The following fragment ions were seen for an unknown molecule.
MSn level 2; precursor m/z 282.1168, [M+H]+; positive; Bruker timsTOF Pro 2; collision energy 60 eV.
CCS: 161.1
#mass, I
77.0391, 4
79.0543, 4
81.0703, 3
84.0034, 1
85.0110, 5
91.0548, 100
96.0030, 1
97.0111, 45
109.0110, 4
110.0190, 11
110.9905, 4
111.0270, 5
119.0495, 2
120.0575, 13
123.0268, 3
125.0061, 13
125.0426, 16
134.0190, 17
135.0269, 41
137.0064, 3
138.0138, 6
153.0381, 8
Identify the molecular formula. C14H19NO3S
Compound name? 1-[3-(propan-2-yl)thiophene-2-carbonyl]piperidine-3-carboxylic acid
What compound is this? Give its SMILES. CC(C)c1ccsc1C(=O)N1CCCC(C(=O)O)C1
